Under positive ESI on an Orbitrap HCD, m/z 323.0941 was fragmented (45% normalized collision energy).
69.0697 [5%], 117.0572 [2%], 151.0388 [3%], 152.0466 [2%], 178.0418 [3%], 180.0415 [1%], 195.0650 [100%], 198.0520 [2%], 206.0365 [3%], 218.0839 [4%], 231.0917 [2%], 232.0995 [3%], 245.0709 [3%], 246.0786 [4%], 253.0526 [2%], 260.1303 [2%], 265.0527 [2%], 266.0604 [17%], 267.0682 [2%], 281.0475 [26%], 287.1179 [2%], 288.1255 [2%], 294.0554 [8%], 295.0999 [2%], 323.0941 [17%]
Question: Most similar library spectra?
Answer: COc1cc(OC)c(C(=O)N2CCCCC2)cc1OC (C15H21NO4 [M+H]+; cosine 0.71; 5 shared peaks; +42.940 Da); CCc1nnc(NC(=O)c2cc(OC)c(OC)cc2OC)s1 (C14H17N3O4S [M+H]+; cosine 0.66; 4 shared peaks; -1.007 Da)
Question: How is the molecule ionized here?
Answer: [M+H-H2O]+
Question: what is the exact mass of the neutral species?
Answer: 340.0979
Question: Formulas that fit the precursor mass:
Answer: C10H18F5N2O3P (-0.4 ppm), C19H17ClN2O2 (-1.4 ppm), C12H14ClFN8O (+3.2 ppm), C20H12N4O2 (+4.0 ppm); 42 CHNOPSFCl formulas within 5 ppm
Question: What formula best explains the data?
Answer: C19H17ClN2O2
Question: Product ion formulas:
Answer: 294.0554 C17H11ClN2O+; 281.0475 C16H10ClN2O+; 218.0839 C15H10N2+
Question: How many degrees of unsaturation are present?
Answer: 12
Question: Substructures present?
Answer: lactam, alcohol, benzene ring, indole, aryl chloride
Question: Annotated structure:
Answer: c12ccccc1[nH]cc2C1(O)C(=O)N(CCC)c2ccc(Cl)cc21
